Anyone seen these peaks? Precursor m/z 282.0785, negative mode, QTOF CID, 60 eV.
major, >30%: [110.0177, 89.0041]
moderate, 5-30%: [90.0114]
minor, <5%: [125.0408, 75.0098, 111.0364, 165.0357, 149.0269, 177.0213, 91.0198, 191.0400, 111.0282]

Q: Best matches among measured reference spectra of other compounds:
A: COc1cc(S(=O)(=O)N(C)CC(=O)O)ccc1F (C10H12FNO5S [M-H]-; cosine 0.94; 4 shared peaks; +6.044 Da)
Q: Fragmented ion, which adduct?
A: [M-H]-
Q: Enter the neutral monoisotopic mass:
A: 283.0856
Q: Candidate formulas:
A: C13H14FNO5 (+0.6 ppm), C8H15ClFN5O3 (+3.6 ppm), C8H18ClN5O2S (-4.2 ppm), C6H12ClF2N9 (-5.1 ppm), C10H14N5O3P (+8.3 ppm); 30 CHNOPSFCl formulas within 10 ppm
Q: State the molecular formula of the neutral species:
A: C13H14FNO5
Q: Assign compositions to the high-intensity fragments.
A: 125.0408 C7H6FO-, 110.0177 C6H3FO-, 90.0114 C6H2O-
Q: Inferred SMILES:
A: COc1cc(C(=O)NC2CCOC2C(=O)O)ccc1F
